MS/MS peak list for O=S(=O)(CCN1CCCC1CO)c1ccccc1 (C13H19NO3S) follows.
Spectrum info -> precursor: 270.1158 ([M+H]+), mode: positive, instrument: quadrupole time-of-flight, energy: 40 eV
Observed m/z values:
m/z I(rel)
70.066 8
83.073 8
84.081 5
96.082 10
110.097 22
114.092 100
128.107 17
252.106 6
CCS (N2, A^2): 157.3
